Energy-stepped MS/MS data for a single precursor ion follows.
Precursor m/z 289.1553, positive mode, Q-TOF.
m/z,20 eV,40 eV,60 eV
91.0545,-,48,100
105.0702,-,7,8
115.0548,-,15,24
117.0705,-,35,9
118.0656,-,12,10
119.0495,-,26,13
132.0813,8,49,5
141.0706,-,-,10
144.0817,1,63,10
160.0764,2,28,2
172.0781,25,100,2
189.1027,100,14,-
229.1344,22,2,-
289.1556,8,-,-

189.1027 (C11H13N2O+) is most intense at low collision energy but is overtaken by 91.0545 (C7H7+) at high collision energy.
adduct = [M+H]+
fragments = 229.1344 C14H17N2O+; 189.1027 C11H13N2O+; 172.0781 C11H10NO+; 160.0764 C10H10NO+; 144.0817 C10H10N+; 132.0813 C9H10N+; 118.0656 C8H8N+; 91.0545 C7H7+
formula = C16H20N2O3
smiles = C(NC(C)(C)CC(=O)O)c1cc(-c2ccc(C)cc2)no1
name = 3-methyl-3-({[3-(4-methylphenyl)-1,2-oxazol-5-yl]methyl}amino)butanoic acid
